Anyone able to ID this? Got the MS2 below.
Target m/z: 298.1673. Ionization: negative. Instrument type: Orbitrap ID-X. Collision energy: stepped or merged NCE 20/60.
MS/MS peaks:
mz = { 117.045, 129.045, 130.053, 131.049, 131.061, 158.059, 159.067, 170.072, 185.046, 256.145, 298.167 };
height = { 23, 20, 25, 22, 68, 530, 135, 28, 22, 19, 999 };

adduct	[M-H]-
formula	C16H21N5O
smiles	O=C(CCC1CCNCC1)Nc1ccc(-c2ncn[nH]2)cc1
name	3-(piperidin-4-yl)-N-[4-(4H-1,2,4-triazol-3-yl)phenyl]propanamide
